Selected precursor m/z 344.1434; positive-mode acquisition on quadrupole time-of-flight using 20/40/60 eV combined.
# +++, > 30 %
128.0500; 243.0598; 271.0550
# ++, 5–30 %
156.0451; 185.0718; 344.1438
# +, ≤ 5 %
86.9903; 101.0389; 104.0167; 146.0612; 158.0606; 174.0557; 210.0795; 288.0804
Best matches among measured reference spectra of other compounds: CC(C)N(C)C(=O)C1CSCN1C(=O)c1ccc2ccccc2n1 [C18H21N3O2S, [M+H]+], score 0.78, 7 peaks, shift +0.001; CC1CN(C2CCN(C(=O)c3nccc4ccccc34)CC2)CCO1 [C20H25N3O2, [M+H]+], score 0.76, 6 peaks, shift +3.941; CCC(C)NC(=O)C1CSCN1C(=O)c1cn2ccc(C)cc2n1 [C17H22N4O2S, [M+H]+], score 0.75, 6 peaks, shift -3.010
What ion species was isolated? [M+H]+
Top-ranked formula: C18H21N3O2S
Give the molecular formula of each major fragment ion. 271.0550 C14H11N2O2S+; 243.0598 C13H11N2OS+; 128.0500 C9H6N+
Please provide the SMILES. CC(C)(C)NC(=O)C1CSCN1C(=O)c1nccc2ccccc12
